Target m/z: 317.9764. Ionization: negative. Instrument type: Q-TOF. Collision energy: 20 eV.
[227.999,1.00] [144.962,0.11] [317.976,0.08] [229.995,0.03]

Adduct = [M-H]-
Candidate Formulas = C12H11Cl2NO3S (0.0 ppm), C15H4ClF2NO3 (-3.5 ppm), C11H5F4N3S2 (-7.6 ppm), C9H10ClF3NO2PS (+8.2 ppm); 70 CHNOPSFCl formulas within 10 ppm
Formula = C12H11Cl2NO3S
Fragments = 227.999 C10H8Cl2NO-; 144.962 C6H3Cl2-
Name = 3-(2,3-dichlorobenzamido)thiolane-3-carboxylic acid
Smiles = O=C(NC1(C(=O)O)CCSC1)c1cccc(Cl)c1Cl
